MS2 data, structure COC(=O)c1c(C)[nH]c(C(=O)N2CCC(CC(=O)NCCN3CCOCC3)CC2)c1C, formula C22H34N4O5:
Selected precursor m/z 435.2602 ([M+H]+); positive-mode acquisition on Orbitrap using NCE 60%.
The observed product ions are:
peaks:
  - {mz: 82.065, relInt: 100}
  - {mz: 88.075, relInt: 10}
  - {mz: 114.091, relInt: 31}
  - {mz: 126.091, relInt: 71}
  - {mz: 131.118, relInt: 13}
  - {mz: 151.123, relInt: 2}
  - {mz: 152.107, relInt: 4}
  - {mz: 169.133, relInt: 19}
  - {mz: 180.066, relInt: 10}
  - {mz: 256.202, relInt: 6}
